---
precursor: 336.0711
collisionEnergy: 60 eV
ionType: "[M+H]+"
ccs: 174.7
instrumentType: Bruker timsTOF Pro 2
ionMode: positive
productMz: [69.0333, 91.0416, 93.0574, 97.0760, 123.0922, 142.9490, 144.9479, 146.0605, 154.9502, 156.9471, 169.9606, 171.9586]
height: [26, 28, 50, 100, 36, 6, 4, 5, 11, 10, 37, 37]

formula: C15H18BrN3O
smiles: Cc1cc(C)n(C(C)CC(=O)Nc2ccc(Br)cc2)n1
name: N-(4-bromophenyl)-3-(3,5-dimethyl-1H-pyrazol-1-yl)butanamide
